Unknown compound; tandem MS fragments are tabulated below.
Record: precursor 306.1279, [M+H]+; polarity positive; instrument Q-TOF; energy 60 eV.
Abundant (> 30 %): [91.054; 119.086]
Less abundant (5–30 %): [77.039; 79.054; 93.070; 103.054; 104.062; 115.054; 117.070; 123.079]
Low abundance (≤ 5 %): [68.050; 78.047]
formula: C15H19N3O2S
name: 3-cyclopropyl-5-{[(3,5-dimethylphenyl)methanesulfonyl]methyl}-1H-1,2,4-triazole
smiles: Cc1cc(C)cc(CS(=O)(=O)Cc2nc(C3CC3)n[nH]2)c1
